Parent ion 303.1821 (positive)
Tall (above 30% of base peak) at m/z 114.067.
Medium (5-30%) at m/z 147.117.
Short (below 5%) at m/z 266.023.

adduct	[M+H]+
neutral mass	302.1743
candidate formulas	C8H24ClFN8O (+0.9 ppm), C16H22N4O2 (+1.8 ppm), C15H26O6 (+6.2 ppm), C9H19FN10O (+6.9 ppm); 16 CHNOPSFCl formulas within 10 ppm
formula	C16H22N4O2
fragments	147.117 C11H15+; 114.067 C4H8N3O+
groups	urea; benzene ring
smiles	Cc1cc(C)c(CCNC(=O)NCc2noc(C)n2)c(C)c1
instrument	Bruker timsTOF Pro 2
collision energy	20 eV
ccs	163.6
